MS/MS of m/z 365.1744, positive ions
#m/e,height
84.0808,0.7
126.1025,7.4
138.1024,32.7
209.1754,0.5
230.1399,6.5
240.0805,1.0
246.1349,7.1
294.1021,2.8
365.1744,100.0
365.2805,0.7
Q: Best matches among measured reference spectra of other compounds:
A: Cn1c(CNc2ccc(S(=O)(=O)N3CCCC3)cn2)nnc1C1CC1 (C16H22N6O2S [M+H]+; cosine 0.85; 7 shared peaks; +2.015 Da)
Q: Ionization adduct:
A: [M+H]+
Q: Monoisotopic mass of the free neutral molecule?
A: 364.1681
Q: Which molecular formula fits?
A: C16H24N6O2S
Q: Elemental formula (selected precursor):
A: C16H25N6O2S+
Q: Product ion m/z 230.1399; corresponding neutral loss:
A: C4H9NO2S
Q: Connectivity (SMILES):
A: CC(C)c1nnc(CNc2ccc(S(=O)(=O)N3CCCC3)cn2)n1C
Q: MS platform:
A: Orbitrap ID-X
Q: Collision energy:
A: NCE 20
